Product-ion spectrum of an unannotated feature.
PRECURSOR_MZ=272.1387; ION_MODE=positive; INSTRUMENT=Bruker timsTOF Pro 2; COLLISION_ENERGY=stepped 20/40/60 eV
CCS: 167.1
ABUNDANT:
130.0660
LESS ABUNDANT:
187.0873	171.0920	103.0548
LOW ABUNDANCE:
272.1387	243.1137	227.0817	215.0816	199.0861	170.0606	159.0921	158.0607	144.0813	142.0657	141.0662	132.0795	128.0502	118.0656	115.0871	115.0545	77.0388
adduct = [M+H]+
formula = C15H17N3O2
smiles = CCN1CN(C(=O)Cc2c[nH]c3ccccc23)CC1=O
